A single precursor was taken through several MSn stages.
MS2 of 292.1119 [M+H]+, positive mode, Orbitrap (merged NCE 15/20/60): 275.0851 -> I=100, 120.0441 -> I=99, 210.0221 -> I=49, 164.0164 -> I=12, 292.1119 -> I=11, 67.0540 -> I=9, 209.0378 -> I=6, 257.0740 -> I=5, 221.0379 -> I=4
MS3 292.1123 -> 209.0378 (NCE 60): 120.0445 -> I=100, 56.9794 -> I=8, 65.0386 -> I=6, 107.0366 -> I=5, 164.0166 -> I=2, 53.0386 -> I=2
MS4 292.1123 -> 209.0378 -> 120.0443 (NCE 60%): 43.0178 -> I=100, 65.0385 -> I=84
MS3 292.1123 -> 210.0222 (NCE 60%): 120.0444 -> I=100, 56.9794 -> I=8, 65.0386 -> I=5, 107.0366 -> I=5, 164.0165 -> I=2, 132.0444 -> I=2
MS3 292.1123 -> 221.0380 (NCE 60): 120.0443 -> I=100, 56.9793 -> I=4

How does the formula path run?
C14H18N3O2S+ -(C5H9N)-> C9H9N2O2S+
C14H18N3O2S+ -(C4H9N)-> C10H9N2O2S+
From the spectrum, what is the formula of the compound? C14H17N3O2S
2D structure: Cc1ccc(-c2nc(C(=O)NCC(N)C3CC3)cs2)o1
